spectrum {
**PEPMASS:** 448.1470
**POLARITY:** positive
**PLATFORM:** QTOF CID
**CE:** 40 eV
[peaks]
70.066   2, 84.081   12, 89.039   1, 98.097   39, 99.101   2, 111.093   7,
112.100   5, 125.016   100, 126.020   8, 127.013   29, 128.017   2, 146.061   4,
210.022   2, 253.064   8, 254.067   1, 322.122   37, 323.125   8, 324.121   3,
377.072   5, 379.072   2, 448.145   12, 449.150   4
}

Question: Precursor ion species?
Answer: [M+H]+
Question: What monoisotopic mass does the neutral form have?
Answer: 447.1383
Question: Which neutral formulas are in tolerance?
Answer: C17H26FN5O4S2 (-2.9 ppm), C22H26ClN3O3S (+3.1 ppm), C12H27ClF4N5O4P (-6.3 ppm); 237 CHNOPSFCl formulas within 10 ppm
Question: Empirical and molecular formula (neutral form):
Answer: C22H26ClN3O3S
Question: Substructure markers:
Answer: 70.066 = pyrrolinium (proline/pyrrolidine immonium)
Question: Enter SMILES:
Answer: c1(Cl)ccc(CN(CCN2CCCC2)S(=O)(=O)c2ccc3c(c2)C(=O)NCC3)cc1
